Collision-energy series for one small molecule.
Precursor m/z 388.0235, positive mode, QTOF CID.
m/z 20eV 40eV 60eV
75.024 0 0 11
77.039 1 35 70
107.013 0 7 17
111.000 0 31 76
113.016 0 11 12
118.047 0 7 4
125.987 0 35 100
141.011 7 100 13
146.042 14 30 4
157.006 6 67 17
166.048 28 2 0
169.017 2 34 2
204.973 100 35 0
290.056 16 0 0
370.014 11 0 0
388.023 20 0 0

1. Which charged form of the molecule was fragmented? [M+H]+
2. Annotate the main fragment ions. 370.014 C13H12ClF3NO4S+; 204.973 C7H6ClO3S+; 166.048 C6H7F3NO+; 146.042 C6H6F2NO+; 111.000 C6H4Cl+
3. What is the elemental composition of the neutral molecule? C13H13ClF3NO5S
4. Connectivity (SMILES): COc1ccc(S(=O)(=O)N2CCC(C(=O)O)(C(F)(F)F)C2)cc1Cl
